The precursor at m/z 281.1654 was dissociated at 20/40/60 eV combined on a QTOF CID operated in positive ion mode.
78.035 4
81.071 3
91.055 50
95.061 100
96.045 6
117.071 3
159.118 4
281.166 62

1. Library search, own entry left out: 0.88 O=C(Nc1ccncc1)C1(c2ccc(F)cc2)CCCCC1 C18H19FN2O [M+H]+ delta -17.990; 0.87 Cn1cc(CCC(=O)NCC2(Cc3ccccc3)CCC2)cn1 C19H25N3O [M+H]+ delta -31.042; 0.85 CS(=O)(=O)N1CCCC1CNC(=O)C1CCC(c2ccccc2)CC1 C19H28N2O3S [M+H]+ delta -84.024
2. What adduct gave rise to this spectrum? [M+H]+
3. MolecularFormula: C18H20N2O
4. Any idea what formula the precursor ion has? C18H21N2O+
5. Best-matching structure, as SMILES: O=C(Nc1ccncc1)C1CCCC1Cc1ccccc1
